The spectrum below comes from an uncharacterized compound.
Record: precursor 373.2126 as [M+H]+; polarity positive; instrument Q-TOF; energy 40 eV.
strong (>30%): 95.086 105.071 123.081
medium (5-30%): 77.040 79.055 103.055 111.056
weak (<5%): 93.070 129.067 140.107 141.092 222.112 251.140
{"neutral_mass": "372.2049", "precursor_ion": "C21H29N2O4+", "fragments": "123.081 C8H11O+, 111.056 C5H7N2O+, 105.071 C8H9+, 103.055 C8H7+, 95.086 C7H11+", "diagnostic_ions": "77.040 = phenyl", "formula": "C21H28N2O4", "rdbe": "9", "groups": "carboxylic acid; amide; lactam; benzene ring", "smiles": "CC(c1ccccc1)N1CC(C(=O)NC2CCCCCC2C(=O)O)CC1=O"}
